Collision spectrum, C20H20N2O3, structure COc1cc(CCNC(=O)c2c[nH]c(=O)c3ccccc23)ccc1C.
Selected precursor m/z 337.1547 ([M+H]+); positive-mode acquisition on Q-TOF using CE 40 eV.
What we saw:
WEAK, <5% at m/z 89.039 [C7H5+] 91.055 [C7H7+] 117.035 [C8H5O+] 117.071 [C9H9+] 134.073 [C9H10O+].
MEDIUM, 5-30% at m/z 119.086 [C9H11+] 144.045 [C9H6NO+] 149.097 [C10H13O+].
STRONG, >30% at m/z 172.040 [C10H6NO2+].
